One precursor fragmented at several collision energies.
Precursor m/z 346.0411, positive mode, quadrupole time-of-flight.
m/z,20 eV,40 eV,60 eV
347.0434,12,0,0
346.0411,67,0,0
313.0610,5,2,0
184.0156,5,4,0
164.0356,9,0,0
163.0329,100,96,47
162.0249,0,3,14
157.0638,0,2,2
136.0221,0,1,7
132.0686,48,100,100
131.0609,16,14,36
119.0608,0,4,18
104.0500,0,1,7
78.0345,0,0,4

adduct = [M+H]+
fragments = 163.0329 C8H7N2S+; 131.0609 C8H7N2+; 119.0608 C7H7N2+
formula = C12H10F3N5S2
smiles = FC(F)(F)CNc1nnc(SCc2cccc3nccn23)s1
